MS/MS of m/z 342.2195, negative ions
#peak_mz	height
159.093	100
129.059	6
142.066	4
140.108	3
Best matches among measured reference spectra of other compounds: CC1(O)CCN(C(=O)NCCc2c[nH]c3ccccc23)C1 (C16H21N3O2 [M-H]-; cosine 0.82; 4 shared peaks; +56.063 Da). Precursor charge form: [M-H]-. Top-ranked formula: C20H29N3O2. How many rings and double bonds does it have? 8. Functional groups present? alcohol; urea; benzene ring; indole. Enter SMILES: CC(O)(CNC(=O)NCCc1c[nH]c2ccccc12)C1CCCCC1. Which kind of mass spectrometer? Bruker timsTOF Pro 2. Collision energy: 40 eV. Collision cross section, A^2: 181.2.
